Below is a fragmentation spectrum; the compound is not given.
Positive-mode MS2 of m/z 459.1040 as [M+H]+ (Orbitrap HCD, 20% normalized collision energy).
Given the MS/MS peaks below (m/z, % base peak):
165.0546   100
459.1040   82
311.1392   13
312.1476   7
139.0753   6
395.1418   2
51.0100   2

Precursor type [M+H]+; M(neutral) = 459.1040 - 1.0073 = 458.0967 Da.
formula_candidates=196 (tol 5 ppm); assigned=C22H22N2O5S2; error=-0.6 ppm; rdbe=13
Going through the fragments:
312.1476 C18H20N2O3+, loss of C4H3O2S2
311.1392 C18H19N2O3+, loss of C4H4O2S2
165.0546 C9H9O3+, loss of C13H14N2O2S2
139.0753 C8H11O2+, loss of C14H12N2O3S2
Substructures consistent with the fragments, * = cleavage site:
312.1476 *N1CCCc2ccc(NC(=O)c3ccc(OC)cc3OC)cc21
311.1392 *N1CCCc2ccc(NC(=O)c3ccc(OC)cc3OC)cc21
165.0546 *C(=O)c1ccc(OC)cc1OC
139.0753 *c1ccc(OC)cc1OC
Note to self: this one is COc1ccc(C(=O)Nc2ccc3c(c2)N(S(=O)(=O)c2cccs2)CCC3)c(OC)c1, C22H22N2O5S2.
